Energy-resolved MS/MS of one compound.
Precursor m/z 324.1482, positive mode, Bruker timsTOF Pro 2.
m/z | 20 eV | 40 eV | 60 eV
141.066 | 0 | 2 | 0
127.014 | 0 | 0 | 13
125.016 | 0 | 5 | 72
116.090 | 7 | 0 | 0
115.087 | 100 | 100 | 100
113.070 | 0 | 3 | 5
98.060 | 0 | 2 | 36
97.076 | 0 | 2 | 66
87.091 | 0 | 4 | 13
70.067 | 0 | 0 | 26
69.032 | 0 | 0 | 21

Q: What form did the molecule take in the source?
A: [M+H]+
Q: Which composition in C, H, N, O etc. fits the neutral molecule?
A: C16H22ClN3O2
Q: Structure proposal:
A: CN1CCC(NC(=O)NCC(C)(C)c2cccc(Cl)c2)C1=O
